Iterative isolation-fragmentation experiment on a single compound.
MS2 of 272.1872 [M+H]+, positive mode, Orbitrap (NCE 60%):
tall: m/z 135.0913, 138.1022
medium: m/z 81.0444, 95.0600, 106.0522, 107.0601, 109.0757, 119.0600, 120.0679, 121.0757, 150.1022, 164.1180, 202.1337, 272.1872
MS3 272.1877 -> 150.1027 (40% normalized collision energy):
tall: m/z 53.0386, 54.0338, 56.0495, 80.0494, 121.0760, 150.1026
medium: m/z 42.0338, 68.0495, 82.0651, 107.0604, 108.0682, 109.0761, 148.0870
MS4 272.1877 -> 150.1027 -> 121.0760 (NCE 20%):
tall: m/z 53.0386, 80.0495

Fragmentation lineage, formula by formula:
C15H22N5+ -(C7H10N2)-> C8H12N3+ -(CH3N)-> C7H9N2+
{"formula": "C15H21N5", "smiles": "C(C)c1cc(N2CCC(c3ncc[nH]3)CC2)nc(C)n1"}
